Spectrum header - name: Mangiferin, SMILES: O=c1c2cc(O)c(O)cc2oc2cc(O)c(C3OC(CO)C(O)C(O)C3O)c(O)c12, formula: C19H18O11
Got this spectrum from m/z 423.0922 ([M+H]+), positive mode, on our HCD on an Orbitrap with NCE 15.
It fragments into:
273.0399;45
303.0505;100
327.0502;83
357.0609;79
369.0609;41
387.0717;65
405.0825;95
423.0928;64
